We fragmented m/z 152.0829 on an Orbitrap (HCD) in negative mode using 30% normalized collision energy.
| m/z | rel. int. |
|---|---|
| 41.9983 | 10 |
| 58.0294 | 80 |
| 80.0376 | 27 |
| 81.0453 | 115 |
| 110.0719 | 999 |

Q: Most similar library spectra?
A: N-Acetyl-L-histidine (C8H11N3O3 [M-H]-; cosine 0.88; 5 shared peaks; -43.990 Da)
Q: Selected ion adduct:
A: [M-H]-
Q: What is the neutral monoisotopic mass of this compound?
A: 153.0902
Q: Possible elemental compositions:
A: C7H11N3O (-0.2 ppm)
Q: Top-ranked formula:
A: C7H11N3O
Q: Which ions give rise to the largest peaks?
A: 110.0719 C5H8N3-, 81.0453 C4H5N2-, 58.0294 C2H4NO-
Q: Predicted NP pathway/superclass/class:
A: Alkaloids; Histidine alkaloids
Q: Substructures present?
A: amide, imidazole
Q: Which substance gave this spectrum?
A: N-Acetylhistamine
Q: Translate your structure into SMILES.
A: CC(=O)NCCc1cnc[nH]1
Q: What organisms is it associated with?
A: Spinacia oleracea, Caenorhabditis elegans
